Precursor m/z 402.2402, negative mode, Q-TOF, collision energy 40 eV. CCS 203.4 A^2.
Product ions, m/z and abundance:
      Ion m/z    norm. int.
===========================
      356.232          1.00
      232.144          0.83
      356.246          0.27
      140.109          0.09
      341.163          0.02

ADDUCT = [M+HCOO]-
NEUTRAL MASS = 357.2416
FORMULA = C21H31N3O2
FRAGMENTS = 356.232 C21H30N3O2-, 232.144 C13H18N3O-, 140.109 C8H14NO-
RDBE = 8
SMILES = C(C(=O)NC1CCC(C(=O)NCc2ccccn2)CC1)C1CCCCC1
